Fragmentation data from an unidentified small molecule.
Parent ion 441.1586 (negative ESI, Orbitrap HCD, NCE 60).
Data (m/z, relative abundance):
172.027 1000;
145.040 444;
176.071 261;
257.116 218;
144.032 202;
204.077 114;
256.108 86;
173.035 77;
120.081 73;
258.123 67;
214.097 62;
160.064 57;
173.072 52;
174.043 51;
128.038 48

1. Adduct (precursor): [M-H]-
2. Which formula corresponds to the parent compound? C22H26N4O4S
3. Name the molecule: N,2-DIMETHYL-N-(4-METHYLPHENYL)-5-[4-(PIPERIDINE-1-CARBONYL)-1H-PYRAZOL-5-YL]FURAN-3-SULFONAMIDE
4. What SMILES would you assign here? Cc1ccc(N(C)S(=O)(=O)c2cc(-c3[nH]ncc3C(=O)N3CCCCC3)oc2C)cc1
